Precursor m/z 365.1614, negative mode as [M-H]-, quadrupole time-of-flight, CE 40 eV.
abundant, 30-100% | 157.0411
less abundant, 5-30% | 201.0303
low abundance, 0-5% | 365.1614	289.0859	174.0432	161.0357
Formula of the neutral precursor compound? C20H22N4O3. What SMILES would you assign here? NCCCN(Cc1ccccc1)C(=O)Cn1c(=O)[nH]c2ccccc2c1=O.
